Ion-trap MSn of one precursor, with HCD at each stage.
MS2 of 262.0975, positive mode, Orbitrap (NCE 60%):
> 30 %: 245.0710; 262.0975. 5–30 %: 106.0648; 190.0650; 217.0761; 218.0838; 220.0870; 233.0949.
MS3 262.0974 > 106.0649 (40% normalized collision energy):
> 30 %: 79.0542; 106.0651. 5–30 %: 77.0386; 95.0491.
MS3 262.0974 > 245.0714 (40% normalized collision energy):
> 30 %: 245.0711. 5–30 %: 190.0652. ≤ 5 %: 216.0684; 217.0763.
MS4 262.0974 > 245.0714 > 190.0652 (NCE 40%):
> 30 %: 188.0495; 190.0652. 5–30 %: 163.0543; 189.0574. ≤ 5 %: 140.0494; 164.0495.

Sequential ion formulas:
C16H12N3O+ -(H3N)-> C16H9N2O+ -(C2HNO)-> C14H8N+
{"adduct": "[M+H]+", "formula": "C16H11N3O", "smiles": "N=c1cc2oc3cc(N)ccc3nc-2c2ccccc12"}
